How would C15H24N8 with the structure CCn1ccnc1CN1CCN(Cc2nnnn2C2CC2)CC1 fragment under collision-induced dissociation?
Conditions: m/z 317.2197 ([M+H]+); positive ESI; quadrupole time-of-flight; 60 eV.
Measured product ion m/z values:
81.0457:62 82.0660:8 83.0618:11 95.0613:7 97.0766:10 98.0844:23 107.0608:3 109.0769:100 111.0925:31 121.0768:2 123.0923:4 138.1037:4 150.1037:5 164.1196:2
Collision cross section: 172.0
